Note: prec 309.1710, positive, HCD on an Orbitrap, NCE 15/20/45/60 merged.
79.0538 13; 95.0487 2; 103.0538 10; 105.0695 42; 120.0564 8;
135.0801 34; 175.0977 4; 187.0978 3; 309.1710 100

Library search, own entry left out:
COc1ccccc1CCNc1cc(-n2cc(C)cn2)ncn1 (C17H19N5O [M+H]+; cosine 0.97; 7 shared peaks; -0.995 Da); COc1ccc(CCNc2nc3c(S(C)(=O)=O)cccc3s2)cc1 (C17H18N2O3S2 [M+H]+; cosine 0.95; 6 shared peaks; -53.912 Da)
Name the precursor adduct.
[M+H]+
What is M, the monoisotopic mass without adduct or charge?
308.1637
Possible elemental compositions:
C18H20N4O (0.0 ppm), C10H21F5N4O (+0.6 ppm), C14H25FO6 (+0.7 ppm), C18H28S2 (+1.6 ppm); 11 CHNOPSFCl formulas within 5 ppm
Write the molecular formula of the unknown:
C18H20N4O
Functional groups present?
methoxy; benzene ring; pyrazole
Substance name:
2-cyclopropyl-N-[2-(3-methoxyphenyl)ethyl]pyrazolo[1,5-a]pyrazin-4-amine
Compound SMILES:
COc1cccc(CCNc2nccn3nc(C4CC4)cc23)c1
